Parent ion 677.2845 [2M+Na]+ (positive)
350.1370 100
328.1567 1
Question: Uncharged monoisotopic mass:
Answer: 327.1471
Question: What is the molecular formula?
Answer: C19H21NO4
Question: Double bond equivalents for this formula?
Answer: 10
Question: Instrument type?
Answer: Bruker timsTOF Pro 2
Question: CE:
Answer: 40 eV
Question: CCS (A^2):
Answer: 254.4
